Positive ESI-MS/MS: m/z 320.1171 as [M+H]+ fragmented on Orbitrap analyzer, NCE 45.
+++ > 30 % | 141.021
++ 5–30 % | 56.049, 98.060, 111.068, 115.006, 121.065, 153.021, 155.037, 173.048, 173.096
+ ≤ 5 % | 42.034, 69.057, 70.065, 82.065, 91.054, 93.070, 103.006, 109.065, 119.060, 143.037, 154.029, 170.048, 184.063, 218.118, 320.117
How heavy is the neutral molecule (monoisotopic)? 319.1088. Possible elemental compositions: C12H19FN3O4P (+0.3 ppm), C14H23ClNO3P (-1.8 ppm), C13H21NO6S (+2.7 ppm), C16H18ClN3O2 (+3.4 ppm); 24 CHNOPSFCl formulas within 5 ppm. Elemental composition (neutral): C16H18ClN3O2. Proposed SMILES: Cc1cccc(OCC(=O)N2CC(Cn3cc(Cl)cn3)C2)c1.
